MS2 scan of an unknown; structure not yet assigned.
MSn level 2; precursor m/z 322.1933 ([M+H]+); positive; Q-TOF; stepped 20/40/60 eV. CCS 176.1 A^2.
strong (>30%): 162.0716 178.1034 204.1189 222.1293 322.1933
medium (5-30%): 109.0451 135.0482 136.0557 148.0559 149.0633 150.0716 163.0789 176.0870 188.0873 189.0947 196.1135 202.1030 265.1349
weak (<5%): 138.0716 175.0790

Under [M+H]+, neutral M equals 322.1933 - 1.0073 = 321.1860 Da.
Exam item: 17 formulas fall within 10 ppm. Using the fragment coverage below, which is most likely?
C17H24FN3O2 +2.4 ppm, 100%
C10H21F2N9O +7.2 ppm, 73%
C12H27N5O3S +8.0 ppm, 80%
C17H24FN3O2 explains m/z 109.0451 as C7H6F+, a fragment for which C12H27N5O3S has no subformula.
Scoring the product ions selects C17H24FN3O2 (mass error +2.4 ppm, RDBE 7).
Candidate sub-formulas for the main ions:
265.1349 C14H18FN2O2+, loss of C3H7N
222.1293 C13H17FNO+, loss of C4H8N2O
204.1189 C13H15FN+, loss of C4H10N2O2
178.1034 C11H13FN+, loss of C6H12N2O2
162.0716 C10H9FN+, loss of C7H16N2O2
150.0716 C9H9FN+, loss of C8H16N2O2
148.0559 C9H7FN+, loss of C8H18N2O2
Formula C17H24FN3O2 - structure C=CCNC(=O)NC(C)c1cc(F)ccc1N1CCC(O)CC1.
